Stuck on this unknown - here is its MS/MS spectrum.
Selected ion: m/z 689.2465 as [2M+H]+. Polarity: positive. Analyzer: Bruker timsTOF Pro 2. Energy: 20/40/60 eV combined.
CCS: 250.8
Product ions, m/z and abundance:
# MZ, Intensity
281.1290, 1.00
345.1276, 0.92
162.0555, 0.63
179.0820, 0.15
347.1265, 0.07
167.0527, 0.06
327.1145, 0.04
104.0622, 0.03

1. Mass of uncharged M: 344.1195
2. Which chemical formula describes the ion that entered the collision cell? C36H41N4O6S2+
3. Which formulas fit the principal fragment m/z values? 281.1290 C17H17N2O2+; 179.0820 C9H11N2O2+; 162.0555 C9H8NO2+
4. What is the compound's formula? C18H20N2O3S
5. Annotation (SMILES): CNC(=O)c1cccc(C(=O)NC(CS(C)=O)c2ccccc2)c1
